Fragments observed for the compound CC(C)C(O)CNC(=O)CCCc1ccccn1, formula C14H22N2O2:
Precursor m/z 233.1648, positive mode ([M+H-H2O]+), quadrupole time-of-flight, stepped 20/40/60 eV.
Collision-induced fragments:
Abundant: 92.050, 120.081, 148.076, 233.165
Less abundant: 84.044, 106.066, 140.107
Low abundance: 78.034, 79.056, 93.058
CCS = 151.8
